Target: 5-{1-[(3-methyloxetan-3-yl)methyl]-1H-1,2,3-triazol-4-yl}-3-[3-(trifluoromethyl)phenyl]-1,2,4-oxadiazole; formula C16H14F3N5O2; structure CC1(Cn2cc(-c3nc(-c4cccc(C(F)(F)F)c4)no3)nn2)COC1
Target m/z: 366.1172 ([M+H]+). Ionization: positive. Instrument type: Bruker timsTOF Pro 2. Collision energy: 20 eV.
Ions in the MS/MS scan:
| mz | norm. int. |
| ---: | ---: |
| 85.066 | 26 |
| 180.078 | 70 |
| 187.049 | 68 |
| 213.027 | 10 |
| 254.054 | 65 |
| 268.070 | 18 |
| 308.109 | 20 |
| 366.118 | 100 |
